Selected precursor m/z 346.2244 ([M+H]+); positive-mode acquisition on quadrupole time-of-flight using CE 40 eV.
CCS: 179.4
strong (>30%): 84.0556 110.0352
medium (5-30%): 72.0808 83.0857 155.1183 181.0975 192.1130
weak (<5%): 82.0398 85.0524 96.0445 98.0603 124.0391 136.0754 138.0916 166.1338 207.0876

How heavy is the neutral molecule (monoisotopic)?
345.2165
Which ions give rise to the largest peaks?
181.0975 C9H13N2O2+, 110.0352 C4H4N3O+, 84.0556 C3H6N3+, 83.0857 C6H11+, 72.0808 C4H10N+
Proposed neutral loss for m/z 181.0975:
C9H15N3
From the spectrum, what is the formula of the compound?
C18H27N5O2
Compound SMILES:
O=C(NCC1CC(=O)N(C2CC2)C1)Nc1ccnn1C1CCCCC1
